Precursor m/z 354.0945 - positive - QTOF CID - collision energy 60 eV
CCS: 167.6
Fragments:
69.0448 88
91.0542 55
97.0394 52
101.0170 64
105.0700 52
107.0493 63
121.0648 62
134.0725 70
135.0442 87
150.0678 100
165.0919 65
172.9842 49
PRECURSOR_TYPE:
[M+H]+
Candidate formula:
C15H19N3O3S2
Canonical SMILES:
COc1ccc(CCNC(=O)CSc2nnc(C)s2)cc1OC
